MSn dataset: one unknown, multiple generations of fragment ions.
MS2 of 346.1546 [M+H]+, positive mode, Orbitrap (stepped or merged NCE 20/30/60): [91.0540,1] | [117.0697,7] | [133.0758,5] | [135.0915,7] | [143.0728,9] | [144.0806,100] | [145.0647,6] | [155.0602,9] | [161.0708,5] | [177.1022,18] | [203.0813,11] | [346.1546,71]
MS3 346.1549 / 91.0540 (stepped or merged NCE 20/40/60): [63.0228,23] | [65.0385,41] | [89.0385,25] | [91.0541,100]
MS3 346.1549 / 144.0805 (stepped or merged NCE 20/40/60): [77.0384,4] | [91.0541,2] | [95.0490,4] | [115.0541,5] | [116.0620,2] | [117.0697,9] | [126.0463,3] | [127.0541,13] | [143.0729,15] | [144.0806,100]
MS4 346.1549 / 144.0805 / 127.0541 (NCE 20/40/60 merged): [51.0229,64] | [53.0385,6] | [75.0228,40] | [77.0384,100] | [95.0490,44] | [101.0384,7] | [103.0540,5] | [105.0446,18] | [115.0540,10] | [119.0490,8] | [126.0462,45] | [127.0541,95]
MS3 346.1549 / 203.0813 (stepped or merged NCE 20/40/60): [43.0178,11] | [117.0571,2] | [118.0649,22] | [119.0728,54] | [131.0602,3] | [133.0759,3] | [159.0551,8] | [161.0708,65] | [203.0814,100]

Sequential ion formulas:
C21H20N3O2+, minus C14H13N3O2 gives C7H7+
C21H20N3O2+, minus C11H10N2O2 gives C10H10N+, minus H3N gives C10H7+
C21H20N3O2+, minus C10H9N gives C11H11N2O2+
formula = C21H19N3O2
smiles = N(C(=O)Nc1ccc2c(c1)CCN2C(C)=O)c1cccc2ccccc12
name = 1-(1-acetyl-2,3-dihydroindol-5-yl)-3-naphthalen-1-ylurea
